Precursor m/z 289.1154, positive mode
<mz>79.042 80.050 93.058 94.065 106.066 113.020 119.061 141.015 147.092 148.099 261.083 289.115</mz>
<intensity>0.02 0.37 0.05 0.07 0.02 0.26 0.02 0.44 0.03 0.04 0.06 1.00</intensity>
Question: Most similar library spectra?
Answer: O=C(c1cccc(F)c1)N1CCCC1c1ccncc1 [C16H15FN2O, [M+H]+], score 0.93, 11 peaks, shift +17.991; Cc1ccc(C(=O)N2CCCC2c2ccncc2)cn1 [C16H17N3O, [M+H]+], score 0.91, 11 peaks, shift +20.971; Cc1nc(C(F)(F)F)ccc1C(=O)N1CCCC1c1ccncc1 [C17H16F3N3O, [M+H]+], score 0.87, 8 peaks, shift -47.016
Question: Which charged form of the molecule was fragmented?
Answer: [M+H]+
Question: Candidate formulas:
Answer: C8H16ClF3N6 (+1.4 ppm), C16H14F2N2O (+2.4 ppm), C10H16N4O6 (+4.0 ppm), C8H18F2N4O3S (+4.7 ppm), C13H21ClN2OS (+6.3 ppm); 34 CHNOPSFCl formulas within 10 ppm
Question: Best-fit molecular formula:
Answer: C16H14F2N2O
Question: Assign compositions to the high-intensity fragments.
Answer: 261.083 C14H11F2N2O+; 148.099 C9H12N2+; 147.092 C9H11N2+; 141.015 C7H3F2O+; 113.020 C6H3F2+; 94.065 C6H8N+; 93.058 C6H7N+; 80.050 C5H6N+
Question: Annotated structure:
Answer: O=C(c1cc(F)cc(F)c1)N1CCCC1c1ccncc1
Question: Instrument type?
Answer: Bruker timsTOF Pro 2
Question: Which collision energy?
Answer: 20/40/60 eV combined
Question: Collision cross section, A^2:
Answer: 170.4
